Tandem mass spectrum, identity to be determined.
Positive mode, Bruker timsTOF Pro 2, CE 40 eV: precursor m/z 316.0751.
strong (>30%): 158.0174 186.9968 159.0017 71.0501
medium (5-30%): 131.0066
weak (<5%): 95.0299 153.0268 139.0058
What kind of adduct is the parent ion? [M+H]+. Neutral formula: C14H15ClFNO4. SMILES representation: O=C(CC1CCCO1)NC(C(=O)O)c1ccc(Cl)c(F)c1.
